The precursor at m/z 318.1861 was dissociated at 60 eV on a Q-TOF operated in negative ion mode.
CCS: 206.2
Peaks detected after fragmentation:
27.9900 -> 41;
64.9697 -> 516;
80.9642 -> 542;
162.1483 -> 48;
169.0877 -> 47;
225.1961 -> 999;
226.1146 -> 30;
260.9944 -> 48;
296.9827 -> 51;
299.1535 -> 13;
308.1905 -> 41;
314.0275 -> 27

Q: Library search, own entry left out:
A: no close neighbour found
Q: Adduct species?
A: [M-H]-
Q: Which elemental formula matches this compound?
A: C14H29N3O3S
Q: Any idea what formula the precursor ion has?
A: C14H28N3O3S-
Q: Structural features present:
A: amide; sulfonamide
Q: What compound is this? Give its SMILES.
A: O=S(=O)(NC)NCC(=O)NC1CCC(C(C)(C)CC)CC1
